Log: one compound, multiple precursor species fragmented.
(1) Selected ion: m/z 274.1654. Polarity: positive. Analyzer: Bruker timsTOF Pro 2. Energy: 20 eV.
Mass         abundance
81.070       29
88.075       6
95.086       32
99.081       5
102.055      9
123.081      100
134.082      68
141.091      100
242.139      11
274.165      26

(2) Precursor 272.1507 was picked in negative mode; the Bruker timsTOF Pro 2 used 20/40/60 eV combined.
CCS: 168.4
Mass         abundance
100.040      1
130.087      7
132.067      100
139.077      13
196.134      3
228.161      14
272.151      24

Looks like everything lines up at 273.1581 from 274.1654 as [M+H]+; 273.1580 from 272.1507 as [M-H]- neutral.
FORMULA: C13H23NO5
FRAGMENTS: from the [M+H]+ precursor, 141.091 C8H13O2+; 134.082 C5H12NO3+; 123.081 C8H11O+; 95.086 C7H11+; 81.070 C6H9+
SMILES: N(CCOC)(CC(=O)O)C(=O)CCC1CCC(C)O1
NAME: 2-[N-(2-methoxyethyl)-3-(5-methyloxolan-2-yl)propanamido]acetic acid
